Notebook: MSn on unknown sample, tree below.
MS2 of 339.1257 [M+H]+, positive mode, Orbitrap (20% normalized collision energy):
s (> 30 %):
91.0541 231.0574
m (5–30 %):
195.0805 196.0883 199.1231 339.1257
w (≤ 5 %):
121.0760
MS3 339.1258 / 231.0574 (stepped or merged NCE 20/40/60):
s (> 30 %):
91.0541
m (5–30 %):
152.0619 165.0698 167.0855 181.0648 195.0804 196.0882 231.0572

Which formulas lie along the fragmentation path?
C20H20ClN2O+, minus C6H8N2 gives C14H12ClO+
FORMULA: C20H19ClN2O
NAME: N-[2-(benzyloxy)-5-chlorobenzyl]-N-(4-pyridinylmethyl)amine
SMILES: Clc1ccc(OCc2ccccc2)c(CNCc2ccncc2)c1
